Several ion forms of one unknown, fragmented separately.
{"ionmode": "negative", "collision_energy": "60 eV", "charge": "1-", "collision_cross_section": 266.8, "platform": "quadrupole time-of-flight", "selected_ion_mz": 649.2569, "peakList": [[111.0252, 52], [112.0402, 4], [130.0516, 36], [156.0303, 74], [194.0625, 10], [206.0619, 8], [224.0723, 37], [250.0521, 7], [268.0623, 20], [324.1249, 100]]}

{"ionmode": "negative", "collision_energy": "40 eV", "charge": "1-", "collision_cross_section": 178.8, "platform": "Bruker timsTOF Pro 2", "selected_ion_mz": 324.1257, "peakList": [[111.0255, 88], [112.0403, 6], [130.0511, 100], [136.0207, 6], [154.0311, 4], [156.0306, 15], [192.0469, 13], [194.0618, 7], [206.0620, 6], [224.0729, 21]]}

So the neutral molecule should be 325.1321 from 649.2569 as [2M-H]-; 325.1330 from 324.1257 as [M-H]-.
{"formula": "C16H20FNO5", "fragments": "from the [M-H]- precursor, 224.0729 C11H11FNO3-, 192.0469 C10H7FNO2-, 156.0306 C6H6NO4-, 130.0511 C5H8NO3-, 111.0255 C6H4FO-", "smiles": "CC(C)(C)OC(=O)C1(NC(=O)c2ccc(O)c(F)c2)CCOC1"}
